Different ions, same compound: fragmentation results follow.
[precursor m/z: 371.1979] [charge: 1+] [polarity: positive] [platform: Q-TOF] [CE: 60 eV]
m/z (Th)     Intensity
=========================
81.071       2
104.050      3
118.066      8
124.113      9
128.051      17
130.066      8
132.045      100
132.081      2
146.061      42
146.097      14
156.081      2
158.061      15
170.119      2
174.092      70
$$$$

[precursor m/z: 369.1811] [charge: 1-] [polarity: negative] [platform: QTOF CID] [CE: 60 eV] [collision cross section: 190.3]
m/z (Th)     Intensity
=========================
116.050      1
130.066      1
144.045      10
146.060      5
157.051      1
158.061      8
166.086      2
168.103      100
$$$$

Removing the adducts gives 370.1906 from 371.1979 as [M+H]+; 370.1884 from 369.1811 as [M-H]-.
What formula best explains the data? C21H26N2O4
Exercise: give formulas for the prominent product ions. from the [M+H]+ precursor, 174.092 C11H12NO+, 158.061 C10H8NO+, 146.061 C9H8NO+, 132.045 C8H6NO+, 128.051 C9H6N+
Please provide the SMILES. O=C1Nc2ccccc2CC1CCC(=O)N1C(C(=O)O)CC2CCCCC21
